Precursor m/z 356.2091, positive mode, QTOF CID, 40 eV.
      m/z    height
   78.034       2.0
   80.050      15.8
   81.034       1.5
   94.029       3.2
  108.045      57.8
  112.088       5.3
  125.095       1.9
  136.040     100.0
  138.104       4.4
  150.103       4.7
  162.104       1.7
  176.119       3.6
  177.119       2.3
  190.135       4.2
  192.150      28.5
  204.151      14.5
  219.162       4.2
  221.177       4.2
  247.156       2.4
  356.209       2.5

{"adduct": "[M+H]+", "formula": "C19H25N5O2", "groups": "amide; pyrrolidine", "smiles": "CC(C)c1n[nH]c(C2CN(C(=O)c3ncoc3C3CC3)CC2C2CC2)n1"}
